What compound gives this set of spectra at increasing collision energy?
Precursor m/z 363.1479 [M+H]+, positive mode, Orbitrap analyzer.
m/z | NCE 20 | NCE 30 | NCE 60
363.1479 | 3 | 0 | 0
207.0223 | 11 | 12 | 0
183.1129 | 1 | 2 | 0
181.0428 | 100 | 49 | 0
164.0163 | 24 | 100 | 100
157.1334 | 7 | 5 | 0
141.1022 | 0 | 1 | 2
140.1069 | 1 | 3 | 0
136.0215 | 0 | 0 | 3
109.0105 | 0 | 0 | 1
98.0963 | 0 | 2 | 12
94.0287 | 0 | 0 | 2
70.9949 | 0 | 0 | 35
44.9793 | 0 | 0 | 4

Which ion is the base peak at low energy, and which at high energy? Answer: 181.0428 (C8H9N2OS+) and 164.0163 (C8H6NOS+), respectively.
Fragments	207.0223 C9H7N2O2S+; 181.0428 C8H9N2OS+; 164.0163 C8H6NOS+; 98.0963 C6H12N+
Formula	C17H22N4O3S
Smiles	CC(=O)N1CCC(CNC(=O)NCc2csc(-c3ccco3)n2)CC1
